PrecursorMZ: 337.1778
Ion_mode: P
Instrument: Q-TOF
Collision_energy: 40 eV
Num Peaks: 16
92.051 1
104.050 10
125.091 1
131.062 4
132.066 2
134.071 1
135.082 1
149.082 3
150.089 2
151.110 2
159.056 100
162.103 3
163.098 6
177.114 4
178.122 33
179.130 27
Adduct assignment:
[M+H]+
Calculate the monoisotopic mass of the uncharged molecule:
336.1699
What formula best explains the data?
C18H20N6O
In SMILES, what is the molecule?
CCNc1cc2c(nn1)CCN(C(=O)c1cc(C)cc3c[nH]nc13)C2
